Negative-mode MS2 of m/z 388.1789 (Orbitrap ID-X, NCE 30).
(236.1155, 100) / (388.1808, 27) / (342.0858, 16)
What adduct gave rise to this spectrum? [M-H]-. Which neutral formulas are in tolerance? C19H24FN5O3 (-0.4 ppm), C14H24F5N5O2 (+3.0 ppm), C12H29F2N7OS2 (+4.8 ppm); 39 CHNOPSFCl formulas within 5 ppm. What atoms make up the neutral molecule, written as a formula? C19H24FN5O3. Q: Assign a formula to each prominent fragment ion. 236.1155 C10H14N5O2-. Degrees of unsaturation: 10. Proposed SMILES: Cn1ccc(N2CCCC(NC(=O)NC(CO)Cc3ccc(F)cc3)C2=O)n1.
